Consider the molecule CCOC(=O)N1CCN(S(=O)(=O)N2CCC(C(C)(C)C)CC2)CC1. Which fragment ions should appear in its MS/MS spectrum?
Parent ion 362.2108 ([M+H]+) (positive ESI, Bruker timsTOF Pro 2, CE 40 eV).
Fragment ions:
82.0654, 295 C5H8N+; 83.0607, 131 C4H7N2+; 84.0811, 183 C5H10N+; 85.0763, 108 C4H9N2+; 85.0884, 76 C5H11N+; 97.1018, 113 C7H13+; 98.0968, 81 C6H12N+; 112.0764, 79 C6H10NO+; 112.1125, 73 C7H14N+; 113.0715, 78 C5H9N2O+; 126.0920, 118 C7H12NO+; 126.1282, 274 C8H16N+; 140.1439, 778 C9H18N+; 142.1588, 111 C9H20N+; 149.0382, 172 C4H9N2O2S+; 168.1389, 1000
